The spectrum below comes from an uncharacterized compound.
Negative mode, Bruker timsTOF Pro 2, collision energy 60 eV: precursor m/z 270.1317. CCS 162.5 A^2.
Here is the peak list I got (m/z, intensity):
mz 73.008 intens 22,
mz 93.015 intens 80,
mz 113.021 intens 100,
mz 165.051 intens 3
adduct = [M-H]-
precursor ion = C14H18F2NO2-
fragments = 113.021 C6H3F2-; 93.015 C6H2F-; 73.008 C6H-
formula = C14H19F2NO2
smiles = CC(CCc1ccc(F)c(F)c1)NC(=O)C(C)(C)O
